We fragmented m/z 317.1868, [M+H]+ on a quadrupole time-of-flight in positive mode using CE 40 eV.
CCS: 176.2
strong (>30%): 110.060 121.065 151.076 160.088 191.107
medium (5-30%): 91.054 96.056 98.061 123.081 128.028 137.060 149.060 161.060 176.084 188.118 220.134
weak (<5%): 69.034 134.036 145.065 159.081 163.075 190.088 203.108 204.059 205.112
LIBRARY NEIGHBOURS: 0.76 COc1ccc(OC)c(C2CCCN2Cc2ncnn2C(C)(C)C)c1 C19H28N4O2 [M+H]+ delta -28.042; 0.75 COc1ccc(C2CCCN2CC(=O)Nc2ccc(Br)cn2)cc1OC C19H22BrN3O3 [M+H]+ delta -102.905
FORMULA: C18H24N2O3
FRAGMENTS: 151.076 C9H11O2+; 121.065 C8H9O+; 110.060 C6H8NO+
SMILES: COc1ccc(OC)cc1C1CCCN1Cc1nc(C)c(C)o1
NAME: 2-{[2-(2,5-dimethoxyphenyl)pyrrolidin-1-yl]methyl}-4,5-dimethyl-1,3-oxazole
